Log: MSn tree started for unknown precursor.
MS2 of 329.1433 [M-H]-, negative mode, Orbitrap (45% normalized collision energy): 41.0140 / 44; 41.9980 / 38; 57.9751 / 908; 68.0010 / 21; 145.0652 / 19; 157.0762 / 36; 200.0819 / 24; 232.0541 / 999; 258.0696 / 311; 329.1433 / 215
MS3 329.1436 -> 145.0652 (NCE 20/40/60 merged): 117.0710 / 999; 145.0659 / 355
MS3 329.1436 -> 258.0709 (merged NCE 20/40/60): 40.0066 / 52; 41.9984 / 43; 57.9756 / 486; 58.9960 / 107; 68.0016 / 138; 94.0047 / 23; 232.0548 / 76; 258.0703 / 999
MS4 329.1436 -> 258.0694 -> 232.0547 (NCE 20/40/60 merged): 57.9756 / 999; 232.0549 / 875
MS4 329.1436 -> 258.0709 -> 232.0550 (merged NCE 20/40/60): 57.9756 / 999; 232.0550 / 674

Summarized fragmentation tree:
C17H21N4OS- -(C4H9N)-> C13H12N3OS- -(C2H2)-> C11H10N3OS-
C17H21N4OS- -(C4H9N)-> C13H12N3OS- -(C2H2)-> C11H10N3OS-
What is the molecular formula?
C17H22N4OS
What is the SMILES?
Cc1ccccc1Cc1n[nH]c(SCCN2CCCC2)nc1=O
